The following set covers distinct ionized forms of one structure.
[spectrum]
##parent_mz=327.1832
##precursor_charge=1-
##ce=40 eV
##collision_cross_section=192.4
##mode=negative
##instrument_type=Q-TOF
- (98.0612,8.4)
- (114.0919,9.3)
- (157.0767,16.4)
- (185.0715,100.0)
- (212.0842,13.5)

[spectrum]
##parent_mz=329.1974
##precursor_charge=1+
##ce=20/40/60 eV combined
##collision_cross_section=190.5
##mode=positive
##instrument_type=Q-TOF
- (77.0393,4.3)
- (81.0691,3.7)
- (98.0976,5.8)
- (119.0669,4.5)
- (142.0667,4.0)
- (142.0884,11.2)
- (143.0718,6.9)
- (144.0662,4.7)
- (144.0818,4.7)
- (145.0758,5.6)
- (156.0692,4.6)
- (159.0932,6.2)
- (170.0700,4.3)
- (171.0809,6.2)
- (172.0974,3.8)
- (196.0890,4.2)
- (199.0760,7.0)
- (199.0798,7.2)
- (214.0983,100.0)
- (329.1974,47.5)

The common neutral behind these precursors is 328.1905 from 327.1832 as [M-H]-, 328.1901 from 329.1974 as [M+H]+.
FORMULA: C18H24N4O2
FRAGMENTS: from the [M+H]+ precursor, 214.0983 C12H12N3O+; 159.0932 C10H11N2+; 156.0692 C10H8N2+; 142.0884 C7H12NO2+; 98.0976 C6H12N+
SMILES: Cc1ccc(-n2cc(NC(=O)N3CCC(C)(O)CC3)cn2)c(C)c1
